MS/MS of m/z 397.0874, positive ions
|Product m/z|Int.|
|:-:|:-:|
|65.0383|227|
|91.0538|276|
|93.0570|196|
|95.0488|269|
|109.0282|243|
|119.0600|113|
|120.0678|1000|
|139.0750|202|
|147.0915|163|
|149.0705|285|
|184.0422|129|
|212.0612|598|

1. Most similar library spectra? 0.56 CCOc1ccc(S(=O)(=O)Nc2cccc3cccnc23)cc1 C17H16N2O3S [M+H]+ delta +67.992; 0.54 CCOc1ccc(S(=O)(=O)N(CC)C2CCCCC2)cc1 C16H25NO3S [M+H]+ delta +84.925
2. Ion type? [M+H]+
3. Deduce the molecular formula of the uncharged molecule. C17H20N2O5S2
4. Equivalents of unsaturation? 9
5. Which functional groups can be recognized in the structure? aniline nitrogen, sulfonamide, benzene ring
6. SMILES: CCOc1ccc(S(=O)(=O)Nc2cccc(N3CCCS3(=O)=O)c2)cc1
7. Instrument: Orbitrap ID-X
8. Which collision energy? 60% (normalized)
